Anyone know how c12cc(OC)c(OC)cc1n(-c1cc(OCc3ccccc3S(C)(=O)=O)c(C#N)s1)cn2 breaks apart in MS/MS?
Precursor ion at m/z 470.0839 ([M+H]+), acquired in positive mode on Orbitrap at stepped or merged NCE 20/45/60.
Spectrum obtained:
**s [above 30% of base peak]** 169.0320	301.0521	302.0599	470.0840
**m [5-30%]** 203.0818	286.0285	107.0491	183.0793
